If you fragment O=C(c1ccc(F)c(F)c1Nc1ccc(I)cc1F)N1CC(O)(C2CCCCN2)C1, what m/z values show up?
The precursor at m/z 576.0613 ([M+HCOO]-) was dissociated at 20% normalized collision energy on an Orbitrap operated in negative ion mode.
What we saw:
(235.9370,999)
(293.1097,600)
(530.0534,360)
(404.9699,205)
(126.9048,204)
(384.9643,96)
(182.0419,36)
(273.1033,33)
(222.0724,22)
(402.9558,20)
